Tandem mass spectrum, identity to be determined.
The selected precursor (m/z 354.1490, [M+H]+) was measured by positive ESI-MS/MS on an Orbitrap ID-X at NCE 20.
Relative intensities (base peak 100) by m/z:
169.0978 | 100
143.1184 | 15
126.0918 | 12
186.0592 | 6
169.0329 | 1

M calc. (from [M+H]+): 354.1490 - 1.0073 = 353.1417 Da
Taking C16H23N3O4S from the 32 candidates at 5 ppm (+2.3 ppm error, RDBE 7).
Fragment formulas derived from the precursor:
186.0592 C8H12NO2S+, loss of C8H12N2O2
169.0978 C8H13N2O2+, loss of C8H11NO2S
143.1184 C7H15N2O+, loss of C9H9NO3S
126.0918 C7H12NO+, loss of C9H12N2O3S
Best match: 1-[(4-methanesulfonylphenyl)methyl]-3-[1-(2-oxopyrrolidin-1-yl)propan-2-yl]urea (C16H23N3O4S), SMILES O=S(C)(=O)c1ccc(CNC(=O)NC(C)CN2CCCC2=O)cc1
